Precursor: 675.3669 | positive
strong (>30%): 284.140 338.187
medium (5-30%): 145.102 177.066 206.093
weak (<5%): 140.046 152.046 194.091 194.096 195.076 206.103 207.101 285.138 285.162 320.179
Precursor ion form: [2M+H]+. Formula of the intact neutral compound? C20H23N3O2. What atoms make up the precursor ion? C40H47N6O4+. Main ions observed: 338.187 C20H24N3O2+; 284.140 C16H18N3O2+; 206.093 C10H12N3O2+; 177.066 C9H9N2O2+; 145.102 C11H13+. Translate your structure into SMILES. O=C(c1cnc(OCC2CC2)cn1)N1CCCC1Cc1ccccc1. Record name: 2-(2-benzylpyrrolidine-1-carbonyl)-5-(cyclopropylmethoxy)pyrazine. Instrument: Bruker timsTOF Pro 2. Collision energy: 40 eV. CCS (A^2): 261.3.
